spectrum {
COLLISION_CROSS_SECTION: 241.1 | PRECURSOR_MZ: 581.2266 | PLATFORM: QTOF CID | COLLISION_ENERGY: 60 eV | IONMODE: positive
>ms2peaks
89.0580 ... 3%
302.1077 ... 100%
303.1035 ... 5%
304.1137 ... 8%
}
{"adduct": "[2M+Na]+", "formula": "C14H15F2N3O", "fragments": "302.1077 C14H15F2N3NaO+"}
